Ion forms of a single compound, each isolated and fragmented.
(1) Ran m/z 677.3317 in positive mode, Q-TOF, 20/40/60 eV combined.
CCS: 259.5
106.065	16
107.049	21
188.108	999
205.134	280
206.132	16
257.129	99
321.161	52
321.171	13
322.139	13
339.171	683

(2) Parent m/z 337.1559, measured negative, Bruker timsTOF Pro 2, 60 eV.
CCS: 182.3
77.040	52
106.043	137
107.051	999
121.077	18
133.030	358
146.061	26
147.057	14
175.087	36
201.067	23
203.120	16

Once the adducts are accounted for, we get 338.1622 from 677.3317 as [2M+H]+; 338.1632 from 337.1559 as [M-H]-.
Empirical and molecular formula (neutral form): C20H22N2O3
What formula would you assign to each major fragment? from the [M-H]- precursor, 175.087 C10H11N2O-, 133.030 C8H5O2-, 107.051 C7H7O-, 106.043 C7H6O-, 77.040 C6H5-
Proposed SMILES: O=C(Cc1ccccc1O)NCc1cccc(NC(=O)C2CCC2)c1
